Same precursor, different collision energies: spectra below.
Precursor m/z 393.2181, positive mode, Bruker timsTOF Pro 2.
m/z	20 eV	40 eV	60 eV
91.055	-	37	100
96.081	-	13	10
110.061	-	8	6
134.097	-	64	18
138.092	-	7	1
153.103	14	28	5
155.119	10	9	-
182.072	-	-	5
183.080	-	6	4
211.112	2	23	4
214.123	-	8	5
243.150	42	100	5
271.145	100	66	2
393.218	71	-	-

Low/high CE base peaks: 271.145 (C16H19N2O2+) / 91.055 (C7H7+).
- Ionization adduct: [M+H]+
- Neutral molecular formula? C24H28N2O3
- Predicted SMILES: O=C(C(Oc1ccccc1CC)c1ccccc1)N1CCCC2(CNC(=O)C2)C1
